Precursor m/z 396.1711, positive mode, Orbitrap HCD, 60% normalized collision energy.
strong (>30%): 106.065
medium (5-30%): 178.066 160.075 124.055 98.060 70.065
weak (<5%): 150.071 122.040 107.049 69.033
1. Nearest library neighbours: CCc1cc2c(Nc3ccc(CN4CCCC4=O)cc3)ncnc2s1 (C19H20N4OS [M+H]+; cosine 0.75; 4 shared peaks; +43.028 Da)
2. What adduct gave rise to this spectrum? [M+H]+
3. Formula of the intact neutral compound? C22H22FN3O3
4. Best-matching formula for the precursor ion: C22H23FN3O3+
5. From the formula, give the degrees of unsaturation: 13
6. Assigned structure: O=C(Nc1ccc(CN2CCCC2=O)cc1)C1CC(=O)N(c2ccccc2F)C1
